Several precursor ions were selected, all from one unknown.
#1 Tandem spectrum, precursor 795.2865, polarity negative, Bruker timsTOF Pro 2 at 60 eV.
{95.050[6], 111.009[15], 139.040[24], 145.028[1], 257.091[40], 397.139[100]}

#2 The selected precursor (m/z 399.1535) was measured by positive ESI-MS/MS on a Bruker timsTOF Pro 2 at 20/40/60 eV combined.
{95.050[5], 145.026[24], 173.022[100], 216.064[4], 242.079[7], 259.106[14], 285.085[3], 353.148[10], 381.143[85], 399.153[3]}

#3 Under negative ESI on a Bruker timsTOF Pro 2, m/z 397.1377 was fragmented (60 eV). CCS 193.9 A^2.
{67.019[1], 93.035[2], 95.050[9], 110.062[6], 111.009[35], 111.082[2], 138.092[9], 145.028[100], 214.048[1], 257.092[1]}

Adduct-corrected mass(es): 398.1469 from 795.2865 as [2M-H]-; 398.1462 from 399.1535 as [M+H]+; 398.1450 from 397.1377 as [M-H]-.
Formula	C19H21F3N2O4
Fragments	from the [2M-H]- precursor, 397.139 C19H20F3N2O4-, 257.091 C12H12F3N2O-, 139.040 C7H7O3-, 111.009 C5H3O3-, 95.050 C6H7O-
Smiles	O=C(CC1(C(=O)O)CCC1)N1CCN(C(=O)c2ccc(C(F)(F)F)cc2)CC1
